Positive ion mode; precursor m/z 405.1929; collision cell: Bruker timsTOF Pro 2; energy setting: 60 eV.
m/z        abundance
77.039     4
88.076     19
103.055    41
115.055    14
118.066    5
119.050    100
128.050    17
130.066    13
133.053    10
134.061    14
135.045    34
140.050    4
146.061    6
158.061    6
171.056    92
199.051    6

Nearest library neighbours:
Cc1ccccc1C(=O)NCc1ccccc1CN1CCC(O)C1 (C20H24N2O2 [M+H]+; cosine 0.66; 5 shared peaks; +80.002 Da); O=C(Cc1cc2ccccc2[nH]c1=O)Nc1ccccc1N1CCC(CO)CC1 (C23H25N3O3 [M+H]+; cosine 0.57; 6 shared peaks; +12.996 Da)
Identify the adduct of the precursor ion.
[M+H]+
Candidate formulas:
C14H33ClN4O5S (-1.0 ppm), C23H24N4O3 (+1.9 ppm), C15H31F2N2O6P (-7.8 ppm); 118 CHNOPSFCl formulas within 10 ppm
Write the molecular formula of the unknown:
C23H24N4O3
Give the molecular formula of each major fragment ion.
171.056 C10H7N2O+, 128.050 C9H6N+, 115.055 C9H7+, 103.055 C8H7+, 88.076 C4H10NO+
Q: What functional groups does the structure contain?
methoxy, tertiary amine, nitrile, benzene ring, morpholine
Give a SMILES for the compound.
COc1ccc(-c2nc(C#N)c(NCC(c3ccccc3)N3CCOCC3)o2)cc1
